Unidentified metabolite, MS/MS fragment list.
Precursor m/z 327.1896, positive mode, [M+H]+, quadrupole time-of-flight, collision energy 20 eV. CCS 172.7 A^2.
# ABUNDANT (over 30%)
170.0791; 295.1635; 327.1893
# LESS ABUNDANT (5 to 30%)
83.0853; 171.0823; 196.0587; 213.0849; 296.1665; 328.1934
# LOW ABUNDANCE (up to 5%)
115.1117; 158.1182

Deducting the [M+H]+ adduct from the precursor gives 327.1896 - 1.0073 = 326.1823 Da.
Tolerance 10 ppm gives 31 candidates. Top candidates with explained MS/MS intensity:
C14H25F3N2O3 +1.8 ppm, 86%
C12H22N8O3 +2.6 ppm, 86%
C12H30N4O2S2 +4.0 ppm, 86%
C17H24F2N2O2 +5.3 ppm, 84%
C11H26N4O7 +6.7 ppm, 54%
Both C14H25F3N2O3 and C12H22N8O3 account for the product ions equally. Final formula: C14H25F3N2O3 (+1.8 ppm, RDBE 2).
Annotated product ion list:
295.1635 C13H22F3N2O2+, loss of methanol (CH4O)
213.0849 C7H12F3N2O2+, loss of C7H14O
196.0587 C7H9F3NO2+, loss of C7H17NO
170.0791 C6H11F3NO+, loss of C8H15NO2
158.1182 C8H16NO2+, loss of C6H10F3NO
115.1117 C7H15O+, loss of C7H11F3N2O2
83.0853 C6H11+, loss of C8H15F3N2O3
Possible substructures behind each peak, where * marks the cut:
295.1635 *CCC(NC(=O)N1CCC(O)(C(F)(F)F)CC1)C(C)C
213.0849 *NC(=O)N1CCC(O)(C(F)(F)F)CC1
196.0587 *C(=O)N1CCC(O)(C(F)(F)F)CC1
170.0791 *N1CCC(O)(C(F)(F)F)CC1
Compound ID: 4-hydroxy-N-(1-methoxy-4-methylpentan-3-yl)-4-(trifluoromethyl)piperidine-1-carboxamide; molecular formula C14H25F3N2O3; SMILES COCCC(NC(=O)N1CCC(O)(C(F)(F)F)CC1)C(C)C
